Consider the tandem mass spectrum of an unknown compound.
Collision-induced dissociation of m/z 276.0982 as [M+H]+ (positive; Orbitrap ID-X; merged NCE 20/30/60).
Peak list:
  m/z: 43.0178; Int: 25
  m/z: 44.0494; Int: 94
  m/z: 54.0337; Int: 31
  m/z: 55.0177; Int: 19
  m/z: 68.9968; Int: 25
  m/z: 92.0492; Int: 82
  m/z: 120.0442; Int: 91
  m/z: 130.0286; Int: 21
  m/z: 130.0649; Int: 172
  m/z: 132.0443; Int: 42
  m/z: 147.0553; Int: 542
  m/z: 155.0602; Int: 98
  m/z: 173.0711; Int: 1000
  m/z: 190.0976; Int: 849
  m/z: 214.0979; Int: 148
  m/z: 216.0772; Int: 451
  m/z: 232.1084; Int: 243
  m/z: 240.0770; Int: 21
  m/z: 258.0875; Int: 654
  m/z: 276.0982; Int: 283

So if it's [M+H]+, the molecule itself is 276.0982 - 1.0073 = 275.0909 Da.
Searched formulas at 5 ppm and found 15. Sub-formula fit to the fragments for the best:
C13H13N3O4 +1.2 ppm, 100%
C6H19ClN5O3P -1.7 ppm, 94%
C11H15F2N3OS +1.9 ppm, 66%
C9H17F3NO3P +4.0 ppm, 85%
C8H14ClN7O2 +4.3 ppm, 77%
Best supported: C13H13N3O4, mass error +1.2 ppm, RDBE 9.
Top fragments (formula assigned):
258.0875 C13H12N3O3+, loss of water (H2O)
232.1084 C12H14N3O2+, loss of carbon dioxide (CO2)
216.0772 C11H10N3O2+, loss of acetic acid (C2H4O2)
214.0979 C12H12N3O+, loss of CH2O3
190.0976 C10H12N3O+, loss of C3H2O3
173.0711 C10H9N2O+, loss of C3H5NO3
147.0553 C8H7N2O+, loss of C5H7NO3
Proposed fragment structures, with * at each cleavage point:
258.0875 *C(=O)CC(=O)NC(C)c1nc(=O)c2ccccc2[nH]1
232.1084 *CC(=O)NC(C)c1nc(=O)c2ccccc2[nH]1
216.0772 *C(=O)NC(C)c1nc(=O)c2ccccc2[nH]1
190.0976 *NC(C)c1nc(=O)c2ccccc2[nH]1
So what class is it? Organoheterocyclic compounds > Diazanaphthalenes > Benzodiazines
This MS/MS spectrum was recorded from CC(NC(=O)CC(=O)O)c1nc(=O)c2ccccc2[nH]1, which has the formula C13H13N3O4.
